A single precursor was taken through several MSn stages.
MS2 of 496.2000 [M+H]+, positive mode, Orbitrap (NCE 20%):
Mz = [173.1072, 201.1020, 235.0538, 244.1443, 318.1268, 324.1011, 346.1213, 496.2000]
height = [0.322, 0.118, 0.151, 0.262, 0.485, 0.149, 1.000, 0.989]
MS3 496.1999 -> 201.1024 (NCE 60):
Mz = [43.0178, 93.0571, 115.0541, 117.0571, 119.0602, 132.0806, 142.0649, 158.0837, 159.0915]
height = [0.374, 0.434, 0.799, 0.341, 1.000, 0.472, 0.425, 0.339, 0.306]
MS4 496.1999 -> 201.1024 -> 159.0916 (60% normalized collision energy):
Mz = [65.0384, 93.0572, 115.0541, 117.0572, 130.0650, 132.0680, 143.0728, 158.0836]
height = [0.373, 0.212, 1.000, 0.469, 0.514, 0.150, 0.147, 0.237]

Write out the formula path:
C25H30N5O4S+ -(C13H17N3O3S)-> C12H13N2O+ -(C2H2O)-> C10H11N2+
FORMULA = C25H29N5O4S
NAME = 1-[(3,5-DIMETHYL-1-PHENYL-1H-PYRAZOL-4-YL)SULFONYL]-N-(4-ACETAMIDOPHENYL)PIPERIDINE-4-CARBOXAMIDE
SMILES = CC(=O)Nc1ccc(NC(=O)C2CCN(S(=O)(=O)c3c(C)nn(-c4ccccc4)c3C)CC2)cc1
